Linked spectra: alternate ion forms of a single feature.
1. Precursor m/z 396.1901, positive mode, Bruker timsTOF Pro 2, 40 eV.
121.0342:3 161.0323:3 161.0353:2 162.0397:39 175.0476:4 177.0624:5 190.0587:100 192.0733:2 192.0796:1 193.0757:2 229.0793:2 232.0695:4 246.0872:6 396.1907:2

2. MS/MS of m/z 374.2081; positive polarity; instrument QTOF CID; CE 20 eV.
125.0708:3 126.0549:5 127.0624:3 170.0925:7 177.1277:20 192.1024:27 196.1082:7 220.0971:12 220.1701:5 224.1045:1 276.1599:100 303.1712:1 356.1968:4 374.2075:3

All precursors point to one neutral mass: 373.2009 from 396.1901 as [M+Na]+; 373.2008 from 374.2081 as [M+H]+.
Suggest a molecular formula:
C20H27N3O4
Fragmentation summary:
from the [M+H]+ precursor, 276.1599 C16H22NO3+, 220.0971 C12H14NO3+, 196.1082 C9H14N3O2+, 192.1024 C11H14NO2+, 177.1277 C12H17O+
Output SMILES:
Cc1cc(NC(=O)CN(C)C(=O)C(C)Oc2ccc(C(C)(C)C)cc2)no1
